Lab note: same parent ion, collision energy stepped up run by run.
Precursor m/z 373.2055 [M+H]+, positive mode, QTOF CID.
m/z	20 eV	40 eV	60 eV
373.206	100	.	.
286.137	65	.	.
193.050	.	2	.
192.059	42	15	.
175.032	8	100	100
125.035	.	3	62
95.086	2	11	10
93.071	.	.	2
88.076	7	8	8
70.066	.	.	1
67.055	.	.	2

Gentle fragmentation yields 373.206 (C17H27F2N4O3+) as the main ion, while stronger fragmentation makes 175.032 (C6H5F2N2O2+) the main ion.
Fragments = 286.137 C13H18F2N3O2+; 192.059 C6H8F2N3O2+; 175.032 C6H5F2N2O2+; 95.086 C7H11+
Formula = C17H26F2N4O3
Name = 5-(difluoromethoxy)-1-methyl-N-{[1-(morpholin-4-yl)cyclohexyl]methyl}-1H-pyrazole-3-carboxamide
Smiles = Cn1nc(C(=O)NCC2(N3CCOCC3)CCCCC2)cc1OC(F)F
